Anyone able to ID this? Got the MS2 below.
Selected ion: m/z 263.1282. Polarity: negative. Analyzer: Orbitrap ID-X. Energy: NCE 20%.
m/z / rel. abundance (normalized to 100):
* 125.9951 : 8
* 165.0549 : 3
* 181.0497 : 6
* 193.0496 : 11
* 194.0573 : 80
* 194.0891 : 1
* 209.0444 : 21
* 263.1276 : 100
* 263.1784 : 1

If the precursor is [M-H]-, then M = 263.1282 + 1.0073 = 264.1355 Da.
Neutral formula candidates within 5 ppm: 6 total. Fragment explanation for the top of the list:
C10H21ClN4O2 +0.7 ppm, 0%
C13H22F2OS -1.8 ppm, 83%
C16H21FS +2.6 ppm, 0%
C15H20O4 -2.6 ppm, 83%
C8H17FN6O3 +3.3 ppm, 2%
Tie-break: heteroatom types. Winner C15H20O4 (-2.6 ppm, RDBE 6); runner-up C13H22F2OS needs more element kinds.
Can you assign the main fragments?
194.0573 C10H10O4-, loss of C5H9
193.0496 C10H9O4-, loss of C5H10
181.0497 C9H9O4-, loss of C6H10
125.9951 C5H2O4-, loss of C10H17
Fragment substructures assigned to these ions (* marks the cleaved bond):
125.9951 *C1(*)C(=O)C(O)=C(O)C1=O
Which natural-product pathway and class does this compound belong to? Terpenoids; Meroterpenoids
Genus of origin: Humulus
The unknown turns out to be hulupinic acid; its formula is C15H20O4 and its SMILES is CC(C)=CCC1(CC=C(C)C)C(=O)C(O)=C(O)C1=O.
